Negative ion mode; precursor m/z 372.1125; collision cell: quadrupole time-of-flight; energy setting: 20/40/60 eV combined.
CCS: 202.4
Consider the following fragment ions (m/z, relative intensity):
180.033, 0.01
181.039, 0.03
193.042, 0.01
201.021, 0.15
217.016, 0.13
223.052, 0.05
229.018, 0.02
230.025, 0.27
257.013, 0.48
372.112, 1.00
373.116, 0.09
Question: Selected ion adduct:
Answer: [M-H]-
Question: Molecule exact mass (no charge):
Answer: 373.1193
Question: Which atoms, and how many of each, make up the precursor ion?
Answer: C19H19ClN3O3-
Question: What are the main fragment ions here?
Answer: 257.013 C13H6ClN2O2-; 217.016 C11H6ClN2O-; 201.021 C11H6ClN2-
Question: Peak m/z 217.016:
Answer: C11H6ClN2O-
Question: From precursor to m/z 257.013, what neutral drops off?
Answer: C6H13NO
Question: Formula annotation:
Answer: C19H20ClN3O3
Question: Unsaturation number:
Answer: 11
Question: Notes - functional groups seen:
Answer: amide, nitrile, benzene ring, pyridine, morpholine, aryl chloride
Question: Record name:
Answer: 8-chloro-1-[2-(2,6-dimethylmorpholin-4-yl)-2-oxoethyl]-6-methyl-4-oxo-1,4-dihydroquinoline-3-carbonitrile
Question: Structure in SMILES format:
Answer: Cc1cc(Cl)c2c(c1)c(=O)c(C#N)cn2CC(=O)N1CC(C)OC(C)C1
